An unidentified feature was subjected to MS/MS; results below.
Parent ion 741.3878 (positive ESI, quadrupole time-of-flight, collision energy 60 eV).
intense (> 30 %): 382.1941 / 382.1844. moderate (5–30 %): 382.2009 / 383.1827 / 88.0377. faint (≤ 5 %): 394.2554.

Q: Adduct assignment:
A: [2M+Na]+
Q: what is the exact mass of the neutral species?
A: 359.2009
Q: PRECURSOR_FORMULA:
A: C40H52F2N6NaO4+
Q: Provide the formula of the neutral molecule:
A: C20H26FN3O2
Q: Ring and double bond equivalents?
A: 9
Q: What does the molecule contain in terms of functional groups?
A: amide; urea; benzene ring; piperazine; aryl fluoride
Q: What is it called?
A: 7-{1-[(3-fluorophenyl)methyl]cyclohexanecarbonyl}-octahydroimidazo[1,5-a]pyrazin-3-one
Q: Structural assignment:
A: O=C1NCC2CN(C(=O)C3(Cc4cccc(F)c4)CCCCC3)CCN12
